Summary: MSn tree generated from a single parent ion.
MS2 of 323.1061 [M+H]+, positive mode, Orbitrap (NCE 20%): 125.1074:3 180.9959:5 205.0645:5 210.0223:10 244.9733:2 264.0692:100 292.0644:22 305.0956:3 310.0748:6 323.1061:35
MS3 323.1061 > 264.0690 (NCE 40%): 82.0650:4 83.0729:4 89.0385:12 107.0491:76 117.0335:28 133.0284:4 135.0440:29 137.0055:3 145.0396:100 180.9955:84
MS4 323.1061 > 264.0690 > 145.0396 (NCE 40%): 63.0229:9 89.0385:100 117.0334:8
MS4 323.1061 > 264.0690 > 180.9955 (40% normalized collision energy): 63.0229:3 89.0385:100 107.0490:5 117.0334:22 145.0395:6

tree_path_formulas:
C15H19N2O4S+ -(C2H5NO)-> C13H14NO3S+ -(C5H9N)-> C8H5O3S+
Q: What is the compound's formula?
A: C15H18N2O4S
Q: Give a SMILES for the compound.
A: C1C(C(=O)NC)CCCN1S(=O)(=O)c1cccc2ccoc12
